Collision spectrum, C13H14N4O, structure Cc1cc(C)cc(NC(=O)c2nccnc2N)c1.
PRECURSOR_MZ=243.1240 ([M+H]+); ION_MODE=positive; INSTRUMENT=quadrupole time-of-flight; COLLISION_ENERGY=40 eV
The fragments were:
# intense (> 30 %)
94.040 [C4H4N3+]
# moderate (5–30 %)
77.039 [C6H5+] 79.054 105.070 [C8H9+] 225.115 [C13H13N4+]
# faint (≤ 5 %)
67.029 103.054 [C8H7+] 122.097 [C8H12N+]
